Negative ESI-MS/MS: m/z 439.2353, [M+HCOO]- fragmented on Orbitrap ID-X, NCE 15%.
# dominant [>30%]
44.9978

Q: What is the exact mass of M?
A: 394.2369
Q: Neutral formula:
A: C23H30N4O2
Q: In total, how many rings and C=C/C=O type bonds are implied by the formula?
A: 11
Q: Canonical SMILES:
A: Cc1cc(C)c(CNC(=O)N2CCN(C(C(N)=O)c3ccccc3)CC2)c(C)c1
